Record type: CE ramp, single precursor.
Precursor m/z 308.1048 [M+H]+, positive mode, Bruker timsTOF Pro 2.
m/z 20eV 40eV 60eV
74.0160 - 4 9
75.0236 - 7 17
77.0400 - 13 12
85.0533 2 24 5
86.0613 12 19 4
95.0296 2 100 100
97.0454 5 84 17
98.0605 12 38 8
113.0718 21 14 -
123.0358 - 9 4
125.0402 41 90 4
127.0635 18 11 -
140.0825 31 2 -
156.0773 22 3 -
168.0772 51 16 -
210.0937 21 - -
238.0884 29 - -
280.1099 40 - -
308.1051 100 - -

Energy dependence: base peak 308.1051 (C14H15FN3O4+) at low CE -> 95.0296 (C6H4F+) at high CE.
{"fragments": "280.1099 C13H15FN3O3+, 238.0884 C12H13FNO3+, 210.0937 C11H13FNO2+, 168.0772 C7H10N3O2+, 156.0773 C6H10N3O2+, 127.0635 C6H9NO2+, 125.0402 C7H6FO+, 113.0718 C5H9N2O+", "formula": "C14H14FN3O4", "smiles": "O=C(COc1ccc(F)cc1)N1CCOC(c2ncon2)C1"}
